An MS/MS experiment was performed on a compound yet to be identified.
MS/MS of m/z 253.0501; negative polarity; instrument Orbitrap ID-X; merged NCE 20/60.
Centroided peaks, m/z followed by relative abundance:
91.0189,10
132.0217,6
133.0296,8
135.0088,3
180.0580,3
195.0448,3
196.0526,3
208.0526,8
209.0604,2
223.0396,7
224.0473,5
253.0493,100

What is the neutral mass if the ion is [M-H]-? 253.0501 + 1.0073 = 254.0574 Da.
There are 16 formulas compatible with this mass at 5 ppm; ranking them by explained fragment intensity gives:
C15H10O4 -2.1 ppm, 100%
C6H12FN4O4P -2.5 ppm, 100%
C7H12ClFN4O3 -3.2 ppm, 76%
Equal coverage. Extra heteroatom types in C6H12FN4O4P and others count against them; C15H10O4 stands (-2.1 ppm, RDBE 11).
Subformula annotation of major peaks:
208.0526 C14H8O2-, loss of CHO2
133.0296 C8H5O2-, loss of C7H4O2
132.0217 C8H4O2-, loss of C7H5O2
91.0189 C6H3O-, loss of C9H6O3
Substructure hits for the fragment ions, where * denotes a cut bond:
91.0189 *c1ccc(O)cc1
What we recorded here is daidzein, with formula C15H10O4 and SMILES O=c1c(-c2ccc(O)cc2)coc2cc(O)ccc12.
What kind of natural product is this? Shikimates and Phenylpropanoids / Isoflavonoids
Taxonomic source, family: Fabaceae
